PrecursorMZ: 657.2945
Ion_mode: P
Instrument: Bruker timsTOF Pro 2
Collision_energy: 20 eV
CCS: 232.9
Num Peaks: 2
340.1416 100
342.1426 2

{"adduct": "[2M+Na]+", "neutral_mass": "317.1522", "formula": "C12H23N5O3S", "precursor_ion": "C24H46N10NaO6S2+"}
